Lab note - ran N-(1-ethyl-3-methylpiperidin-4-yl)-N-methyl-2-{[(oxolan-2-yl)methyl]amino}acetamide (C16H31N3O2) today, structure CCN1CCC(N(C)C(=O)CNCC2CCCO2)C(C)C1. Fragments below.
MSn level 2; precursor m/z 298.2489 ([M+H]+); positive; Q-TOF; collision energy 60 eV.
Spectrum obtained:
68.050   140
69.071   243
70.066   999
79.055   60
80.050   84
81.057   174
82.066   311
83.049   101
83.086   39
84.081   282
85.065   100
94.065   150
96.081   453
97.088   265
98.097   376
110.097   55
111.104   43
114.092   356
124.112   66
126.128   777
CCS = 171.8
